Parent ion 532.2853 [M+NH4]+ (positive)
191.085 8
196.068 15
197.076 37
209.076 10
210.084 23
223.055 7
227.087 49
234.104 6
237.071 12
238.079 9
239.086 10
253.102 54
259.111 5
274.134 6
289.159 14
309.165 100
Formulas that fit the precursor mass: C33H35FO4 (-0.9 ppm), C26H35FN6O2S (-2.2 ppm), C17H38ClF3N6O6 (+4.1 ppm); 124 CHNOPSFCl formulas within 5 ppm. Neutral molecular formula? C33H35FO4. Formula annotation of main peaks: 309.165 C21H22FO+; 289.159 C21H21O+; 253.102 C17H14FO+; 237.071 C16H10FO+; 227.087 C15H12FO+; 210.084 C15H11F+; 197.076 C14H10F+; 196.068 C14H9F+. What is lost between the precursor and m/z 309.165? C12H17NO3. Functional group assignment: carboxylic acid; methoxy; benzene ring; aryl fluoride. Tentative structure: COc1ccc(F)c(-c2ccc(COc3cccc(C(CC(=O)O)C4CC4)c3)cc2C2=CCCC2(C)C)c1. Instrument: Orbitrap ID-X, MSn scans merged into one pseudo-MS2. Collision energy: NCE 15/20/40/60 merged.
